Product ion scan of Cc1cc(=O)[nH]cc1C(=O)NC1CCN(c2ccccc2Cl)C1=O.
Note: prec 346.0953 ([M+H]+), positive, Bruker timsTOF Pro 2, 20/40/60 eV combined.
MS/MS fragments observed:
mz,intensity,formula
136.040,100,C7H6NO2+
108.045,7,C6H6NO+
140.027,7,C7H7ClN+
346.095,5,C17H17ClN3O3+
80.050,5,C5H6N+
211.064,4,C10H12ClN2O+
328.084,4,C17H15ClN3O2+
194.037,3,C10H9ClNO+
